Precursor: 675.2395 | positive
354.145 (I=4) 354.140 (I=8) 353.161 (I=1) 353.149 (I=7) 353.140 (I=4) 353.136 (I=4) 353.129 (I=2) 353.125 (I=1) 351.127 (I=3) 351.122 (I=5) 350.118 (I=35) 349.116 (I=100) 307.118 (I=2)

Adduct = [2M+Na]+
Neutral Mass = 326.1267
Formula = C18H18N2O4
Fragments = 349.116 C18H18N2NaO4+
Instrument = Bruker timsTOF Pro 2
Collision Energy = 20 eV
Ccs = 266.0
